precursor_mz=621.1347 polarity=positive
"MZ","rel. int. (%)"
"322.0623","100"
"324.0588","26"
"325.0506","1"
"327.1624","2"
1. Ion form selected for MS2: [2M+Na]+
2. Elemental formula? C14H15ClFNO3
3. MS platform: Bruker timsTOF Pro 2
4. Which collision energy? 20 eV
5. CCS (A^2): 234.9
